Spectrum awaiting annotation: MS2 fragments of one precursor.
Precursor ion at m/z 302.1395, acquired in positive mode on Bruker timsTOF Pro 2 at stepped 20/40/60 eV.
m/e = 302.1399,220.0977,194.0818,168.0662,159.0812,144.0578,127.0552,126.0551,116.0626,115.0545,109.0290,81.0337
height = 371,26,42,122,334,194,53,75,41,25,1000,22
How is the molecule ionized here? [M+H]+. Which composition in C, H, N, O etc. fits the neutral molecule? C17H19NO4. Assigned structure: COc1cccc(C2CC(O)CN2C(=O)c2occc2C)c1.
